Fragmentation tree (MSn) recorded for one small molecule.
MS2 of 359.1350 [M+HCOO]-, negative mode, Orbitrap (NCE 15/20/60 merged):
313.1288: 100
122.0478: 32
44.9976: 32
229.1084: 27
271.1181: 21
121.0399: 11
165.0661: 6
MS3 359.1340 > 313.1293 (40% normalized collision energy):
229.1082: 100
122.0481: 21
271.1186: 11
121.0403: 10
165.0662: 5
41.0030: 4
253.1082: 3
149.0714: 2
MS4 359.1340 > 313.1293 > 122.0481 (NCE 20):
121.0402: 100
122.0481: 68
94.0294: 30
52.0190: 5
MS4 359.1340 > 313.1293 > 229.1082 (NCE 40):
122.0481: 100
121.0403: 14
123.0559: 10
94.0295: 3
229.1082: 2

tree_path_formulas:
C17H19N4O5- -(CH2O2)-> C16H17N4O3- -(C10H11N2O2)-> C6H6N2O-
C17H19N4O5- -(CH2O2)-> C16H17N4O3- -(C4H4O2)-> C12H13N4O-
Q: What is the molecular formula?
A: C16H18N4O3
Q: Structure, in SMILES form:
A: c1(Oc2ccc(NC(C)=O)c(N)c2)ccc(NC(C)=O)c(N)c1
